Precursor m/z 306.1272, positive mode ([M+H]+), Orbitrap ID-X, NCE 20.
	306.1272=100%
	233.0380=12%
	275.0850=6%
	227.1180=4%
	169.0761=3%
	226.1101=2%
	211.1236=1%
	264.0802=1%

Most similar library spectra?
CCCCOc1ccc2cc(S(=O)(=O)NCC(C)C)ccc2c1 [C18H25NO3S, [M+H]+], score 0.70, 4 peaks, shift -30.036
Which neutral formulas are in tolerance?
C15H19N3O2S (+0.4 ppm), C14H21ClFNO3 (+1.7 ppm), C8H19N9S2 (-1.8 ppm), C10H22F3N3S2 (-2.6 ppm), C10H20ClN7S (+3.2 ppm); 20 CHNOPSFCl formulas within 5 ppm
Formula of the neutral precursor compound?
C15H19N3O2S
Write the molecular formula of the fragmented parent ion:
C15H20N3O2S+
Main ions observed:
275.0850 C14H15N2O2S+; 233.0380 C11H9N2O2S+; 169.0761 C11H9N2+
Inferred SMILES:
CNS(=O)(=O)c1cccnc1Nc1cccc(C(C)C)c1
